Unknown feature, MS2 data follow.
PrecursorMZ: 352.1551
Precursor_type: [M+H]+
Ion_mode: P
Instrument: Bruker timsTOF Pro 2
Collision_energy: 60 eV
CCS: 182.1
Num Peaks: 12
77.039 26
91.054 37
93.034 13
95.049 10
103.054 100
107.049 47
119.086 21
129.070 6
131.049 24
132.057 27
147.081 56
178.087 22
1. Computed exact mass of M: 351.1471
2. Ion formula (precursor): C21H22NO4+
3. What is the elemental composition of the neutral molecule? C21H21NO4
4. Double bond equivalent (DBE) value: 12
5. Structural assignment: O=C(NC1(c2ccc3c(c2)OCO3)CC1)C1CCCc2c(O)cccc21
